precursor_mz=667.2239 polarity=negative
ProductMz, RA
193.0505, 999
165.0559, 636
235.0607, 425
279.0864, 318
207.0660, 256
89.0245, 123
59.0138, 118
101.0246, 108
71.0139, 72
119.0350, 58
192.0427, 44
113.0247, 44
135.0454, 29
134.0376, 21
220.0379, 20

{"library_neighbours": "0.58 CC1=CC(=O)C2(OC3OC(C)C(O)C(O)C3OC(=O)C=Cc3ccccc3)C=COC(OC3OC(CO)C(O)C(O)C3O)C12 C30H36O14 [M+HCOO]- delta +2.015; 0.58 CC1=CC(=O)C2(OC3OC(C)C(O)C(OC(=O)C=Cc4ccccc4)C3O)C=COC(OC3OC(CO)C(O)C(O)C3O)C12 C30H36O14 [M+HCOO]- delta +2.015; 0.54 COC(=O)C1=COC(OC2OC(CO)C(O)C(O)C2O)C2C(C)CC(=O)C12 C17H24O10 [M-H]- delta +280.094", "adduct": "[M-H]-", "formula": "C31H40O16", "fragments": "279.0864 C14H15O6-; 235.0607 C12H11O5-; 207.0660 C11H11O4-; 193.0505 C10H9O4-; 165.0559 C9H9O3-", "diagnostic_ions": "113.0247 = hexuronic-acid or hexose ring fragment, 59.0138 = acetate or sugar cross-ring ion", "smiles": "O=C(C=Cc1ccc(OC)c(O)c1)OC1C(C)OC(OC2C=C(CO)C3C(OC4OC(CO)C(O)C(O)C4O)OC=CC23)C(O)C1O", "name": "Scropheanoside I", "instrument": "Orbitrap ID-X", "collision_energy": "30% (normalized)"}
